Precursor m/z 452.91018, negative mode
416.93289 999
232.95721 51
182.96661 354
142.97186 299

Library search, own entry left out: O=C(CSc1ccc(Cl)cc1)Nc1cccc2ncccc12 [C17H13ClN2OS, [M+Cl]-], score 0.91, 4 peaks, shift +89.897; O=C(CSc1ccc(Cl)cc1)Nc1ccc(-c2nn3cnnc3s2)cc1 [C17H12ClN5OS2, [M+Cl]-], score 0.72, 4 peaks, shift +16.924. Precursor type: [M+Cl]-. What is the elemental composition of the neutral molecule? C14H12ClIN2OS. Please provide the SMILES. Cc1cc(I)cnc1NC(=O)CSc1ccc(Cl)cc1. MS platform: Orbitrap ID-X. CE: 20% (normalized).
